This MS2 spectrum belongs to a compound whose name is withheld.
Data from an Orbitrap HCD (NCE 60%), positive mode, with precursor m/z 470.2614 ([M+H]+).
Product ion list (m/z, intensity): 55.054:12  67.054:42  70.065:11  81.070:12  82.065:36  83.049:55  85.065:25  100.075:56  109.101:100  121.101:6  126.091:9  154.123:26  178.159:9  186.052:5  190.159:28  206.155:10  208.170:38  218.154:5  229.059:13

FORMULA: C24H34F3N3O3
GROUPS: amide; methoxy; secondary amine; pyridine; trifluoromethyl
SMILES: COC1COCCC1NC1CCC(C(=O)N2CCc3ncc(C(F)(F)F)cc3C2)(C(C)C)C1
